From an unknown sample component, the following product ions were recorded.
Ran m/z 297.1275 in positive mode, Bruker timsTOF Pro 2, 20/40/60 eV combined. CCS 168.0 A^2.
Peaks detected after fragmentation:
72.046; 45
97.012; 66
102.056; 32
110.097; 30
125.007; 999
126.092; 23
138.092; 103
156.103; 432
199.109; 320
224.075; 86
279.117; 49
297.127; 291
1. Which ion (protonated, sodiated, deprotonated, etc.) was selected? [M+H]+
2. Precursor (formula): C14H21N2O3S+
3. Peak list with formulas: 199.109 C9H15N2O3+, 156.103 C8H14NO2+, 125.007 C6H5OS+
4. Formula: C14H20N2O3S
5. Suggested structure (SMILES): Cc1ccc(C(=O)NCC2CCC(C(=O)N(C)C)O2)s1
6. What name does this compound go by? N,N-dimethyl-5-{[(5-methylthiophen-2-yl)formamido]methyl}oxolane-2-carboxamide
